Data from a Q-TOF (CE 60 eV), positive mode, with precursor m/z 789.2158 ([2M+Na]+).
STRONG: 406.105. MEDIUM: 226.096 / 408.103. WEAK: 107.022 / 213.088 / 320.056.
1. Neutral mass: 383.1149
2. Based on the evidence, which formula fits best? C19H18ClN5O2
3. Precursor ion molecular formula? C38H36Cl2N10NaO4+
4. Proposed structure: O=C1NCCN1Cc1ccccc1NCc1nnc(-c2cccc(Cl)c2)o1
